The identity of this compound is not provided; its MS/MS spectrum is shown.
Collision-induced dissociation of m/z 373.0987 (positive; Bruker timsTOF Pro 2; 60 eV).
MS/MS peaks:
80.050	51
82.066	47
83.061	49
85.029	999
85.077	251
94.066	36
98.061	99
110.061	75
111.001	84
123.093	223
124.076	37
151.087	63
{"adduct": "[M+H]+", "formula": "C16H21ClN2O4S", "smiles": "CCOC1CC1C(=O)N1CCN(S(=O)(=O)c2ccccc2Cl)CC1", "name": "1-(2-chlorobenzenesulfonyl)-4-(2-ethoxycyclopropanecarbonyl)piperazine"}
